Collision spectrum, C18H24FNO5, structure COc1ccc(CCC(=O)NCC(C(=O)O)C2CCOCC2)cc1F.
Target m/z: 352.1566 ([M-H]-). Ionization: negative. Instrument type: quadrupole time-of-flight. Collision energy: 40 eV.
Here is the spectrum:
dominant	137.0411 [C8H6FO-] 172.0982 [C8H14NO3-] 181.0545 [C9H8FNO2-] 196.0784 [C10H11FNO2-]
intermediate	164.0276 [C9H5FO2-] 179.0500
minor	143.0712 [C7H11O3-]
CCS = 183.0
